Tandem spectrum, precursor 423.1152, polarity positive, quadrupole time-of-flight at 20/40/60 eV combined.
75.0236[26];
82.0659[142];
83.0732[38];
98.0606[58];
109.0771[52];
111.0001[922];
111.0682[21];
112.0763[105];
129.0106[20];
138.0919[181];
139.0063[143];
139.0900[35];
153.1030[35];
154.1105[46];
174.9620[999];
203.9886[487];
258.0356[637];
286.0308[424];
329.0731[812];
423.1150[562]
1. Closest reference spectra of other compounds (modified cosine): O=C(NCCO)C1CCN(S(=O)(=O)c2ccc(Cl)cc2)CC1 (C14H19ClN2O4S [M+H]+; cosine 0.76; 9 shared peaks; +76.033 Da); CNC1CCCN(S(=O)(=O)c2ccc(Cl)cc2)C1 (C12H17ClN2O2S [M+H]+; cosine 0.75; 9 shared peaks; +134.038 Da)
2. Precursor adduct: [M+H]+
3. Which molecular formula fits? C20H23ClN2O4S
4. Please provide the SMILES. O=C(NCCOc1ccccc1)C1CCN(S(=O)(=O)c2ccc(Cl)cc2)CC1
